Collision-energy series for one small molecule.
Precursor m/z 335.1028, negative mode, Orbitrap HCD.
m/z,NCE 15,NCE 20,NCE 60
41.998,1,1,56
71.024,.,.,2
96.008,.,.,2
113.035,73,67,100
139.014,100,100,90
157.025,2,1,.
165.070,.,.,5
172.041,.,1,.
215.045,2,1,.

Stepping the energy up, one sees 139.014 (C5H3N2O3-) lose its lead to 113.035 (C4H5N2O2-).
adduct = [M-H]-
fragments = 139.014 C5H3N2O3-, 113.035 C4H5N2O2-, 41.998 CNO-
formula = C19H16N2O4
smiles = N#CCC(NC(=O)OCC1c2ccccc2-c2ccccc21)C(=O)O
